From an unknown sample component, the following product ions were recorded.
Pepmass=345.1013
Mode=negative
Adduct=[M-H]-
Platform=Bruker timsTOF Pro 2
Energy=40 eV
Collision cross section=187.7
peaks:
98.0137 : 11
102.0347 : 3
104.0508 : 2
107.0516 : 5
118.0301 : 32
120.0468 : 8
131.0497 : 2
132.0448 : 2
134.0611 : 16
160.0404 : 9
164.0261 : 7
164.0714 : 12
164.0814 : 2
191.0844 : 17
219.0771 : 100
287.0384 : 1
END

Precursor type [M-H]-; M(neutral) = 345.1013 + 1.0073 = 346.1086 Da.
Mass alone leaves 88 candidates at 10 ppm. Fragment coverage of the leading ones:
C18H19ClN2O3 +0.5 ppm, 99%
C13H16F2N4O5 -0.9 ppm, 99%
C17H19N2O4P +1.0 ppm, 99%
C16H15FN4O4 +2.4 ppm, 99%
C16H18N4O3S -4.0 ppm, 99%
Coverage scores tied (C18H19ClN2O3, C13H16F2N4O5); formula set to C18H19ClN2O3 (+0.5 ppm, RDBE 10).
What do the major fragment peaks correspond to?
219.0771 C11H11N2O3-, loss of C7H7Cl
164.0714 C9H10NO2-, loss of C9H8ClNO
160.0404 C9H6NO2-, loss of C9H12ClNO
134.0611 C8H8NO-, loss of C10H10ClNO2
120.0468 C7H6NO-, loss of C11H12ClNO2
118.0301 C7H4NO-, loss of C11H14ClNO2
98.0137 C3H2N2O2-, loss of C15H16ClO
Interpreted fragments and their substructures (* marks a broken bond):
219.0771 *C(=O)NCC(=O)NCc1ccc(OC)cc1
164.0714 *C(=O)NCc1ccc(OC)cc1
160.0404 *CC(=O)NCc1ccc(O*)cc1
134.0611 *NCc1ccc(OC)cc1
The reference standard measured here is 2-[(2-chloro-4-methylphenyl)formamido]-N-[(4-methoxyphenyl)methyl]acetamide, C18H19ClN2O3, COc1ccc(CNC(=O)CNC(=O)c2ccc(C)cc2Cl)cc1.
